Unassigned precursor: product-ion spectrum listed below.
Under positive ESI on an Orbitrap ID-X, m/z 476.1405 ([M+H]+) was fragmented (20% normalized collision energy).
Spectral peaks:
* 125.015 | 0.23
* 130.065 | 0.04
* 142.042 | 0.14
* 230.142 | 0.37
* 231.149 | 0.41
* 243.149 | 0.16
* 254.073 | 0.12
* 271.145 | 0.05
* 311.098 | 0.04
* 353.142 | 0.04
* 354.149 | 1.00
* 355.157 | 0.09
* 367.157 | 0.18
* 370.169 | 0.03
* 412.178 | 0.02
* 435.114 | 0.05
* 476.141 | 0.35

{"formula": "C23H26ClN3O4S", "smiles": "CCN(CC)C(=O)Cn1cc(S(=O)(=O)CC(=O)NCc2ccccc2Cl)c2ccccc21"}
